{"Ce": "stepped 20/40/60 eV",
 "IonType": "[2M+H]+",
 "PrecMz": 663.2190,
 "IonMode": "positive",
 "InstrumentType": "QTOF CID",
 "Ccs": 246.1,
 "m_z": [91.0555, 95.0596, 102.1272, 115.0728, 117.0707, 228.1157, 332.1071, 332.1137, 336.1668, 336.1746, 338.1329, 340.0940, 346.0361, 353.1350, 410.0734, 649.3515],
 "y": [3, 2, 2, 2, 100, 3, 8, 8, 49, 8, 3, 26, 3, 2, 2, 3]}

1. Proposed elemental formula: C18H18FNO2S
2. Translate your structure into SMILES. CC(C(=O)Nc1ccccc1F)S(=O)CC=Cc1ccccc1
